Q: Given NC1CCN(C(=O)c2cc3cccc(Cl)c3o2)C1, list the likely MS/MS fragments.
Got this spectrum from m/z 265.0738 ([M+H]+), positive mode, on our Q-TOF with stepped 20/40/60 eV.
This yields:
72.985 (3)
96.984 (2)
123.000 (74) (C7H4Cl+)
178.990 (100) (C9H4ClO2+)
248.048 (11) (C13H11ClNO2+)
265.075 (30) (C13H14ClN2O2+)
